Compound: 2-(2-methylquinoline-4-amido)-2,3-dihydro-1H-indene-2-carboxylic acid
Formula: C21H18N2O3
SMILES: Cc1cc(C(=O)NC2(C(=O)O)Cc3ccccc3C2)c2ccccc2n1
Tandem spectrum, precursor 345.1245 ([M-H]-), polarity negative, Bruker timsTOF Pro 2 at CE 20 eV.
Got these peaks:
130.066(15), 142.066(21), 158.061(7), 159.045(5), 168.070(2), 185.072(10), 258.129(6), 273.140(2), 286.113(3), 299.119(3), 301.135(100), 345.125(70)
CCS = 191.3
